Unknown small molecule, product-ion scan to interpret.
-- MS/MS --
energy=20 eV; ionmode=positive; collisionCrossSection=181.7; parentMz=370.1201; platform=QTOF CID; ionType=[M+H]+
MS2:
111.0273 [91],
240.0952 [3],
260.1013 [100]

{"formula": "C17H18F3N3OS", "name": "1-[1-(thiophen-3-yl)ethyl]-4-[3-(trifluoromethyl)pyridine-4-carbonyl]piperazine", "smiles": "CC(c1ccsc1)N1CCN(C(=O)c2ccncc2C(F)(F)F)CC1"}
